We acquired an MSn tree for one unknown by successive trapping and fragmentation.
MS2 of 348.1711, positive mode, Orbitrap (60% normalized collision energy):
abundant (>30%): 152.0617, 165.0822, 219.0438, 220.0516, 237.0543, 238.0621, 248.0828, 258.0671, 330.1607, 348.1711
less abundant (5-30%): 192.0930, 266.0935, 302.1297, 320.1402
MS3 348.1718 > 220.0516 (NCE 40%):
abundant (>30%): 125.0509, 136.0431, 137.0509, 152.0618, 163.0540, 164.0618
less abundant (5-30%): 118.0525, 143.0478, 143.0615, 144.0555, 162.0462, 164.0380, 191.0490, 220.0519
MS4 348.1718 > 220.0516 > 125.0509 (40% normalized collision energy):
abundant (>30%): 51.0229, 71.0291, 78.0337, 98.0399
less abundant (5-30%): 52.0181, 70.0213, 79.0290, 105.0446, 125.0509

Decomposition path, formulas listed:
C18H23FN3O3+ -(C8H16O)-> C10H7FN3O2+
1. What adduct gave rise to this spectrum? [M+H]+
2. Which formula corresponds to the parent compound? C18H22FN3O3
3. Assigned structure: CCn1cc(C(=O)O)c(=O)c2c(N)c(F)c(NC3CCCCC3)cc21
